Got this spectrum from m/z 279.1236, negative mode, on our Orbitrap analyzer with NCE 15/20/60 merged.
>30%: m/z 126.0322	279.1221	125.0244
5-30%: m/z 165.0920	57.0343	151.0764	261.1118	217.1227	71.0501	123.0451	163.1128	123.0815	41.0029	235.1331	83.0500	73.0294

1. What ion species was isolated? [M-H]-
2. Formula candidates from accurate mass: C15H20O5 (-0.7 ppm), C10H21ClN4O3 (+2.3 ppm), C9H21N4O4P (+3.0 ppm), C8H17FN6O4 (+4.8 ppm); 12 CHNOPSFCl formulas within 5 ppm
3. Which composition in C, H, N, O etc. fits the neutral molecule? C15H20O5
4. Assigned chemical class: Prenol lipids / Terpene lactones
5. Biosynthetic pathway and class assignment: Terpenoids; Sesquiterpenoids; Germacrane sesquiterpenoids
6. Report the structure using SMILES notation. O1C2CC3=C(C)C(=O)OC3(O)CC3(C)OC3CCC12C
